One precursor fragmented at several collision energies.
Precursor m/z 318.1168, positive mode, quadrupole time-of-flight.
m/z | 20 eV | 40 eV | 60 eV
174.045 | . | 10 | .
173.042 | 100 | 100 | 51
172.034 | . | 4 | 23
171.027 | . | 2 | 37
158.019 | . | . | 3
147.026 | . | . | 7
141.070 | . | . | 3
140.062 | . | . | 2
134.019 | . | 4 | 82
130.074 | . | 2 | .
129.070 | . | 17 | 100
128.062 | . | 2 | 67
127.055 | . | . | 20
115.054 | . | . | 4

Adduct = [M+H]+
Fragments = 173.042 C11H9S+; 172.034 C11H8S+; 171.027 C11H7S+
Formula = C17H19NO3S
Smiles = COC(=O)C1CC(O)CN1Cc1cc(-c2ccccc2)cs1
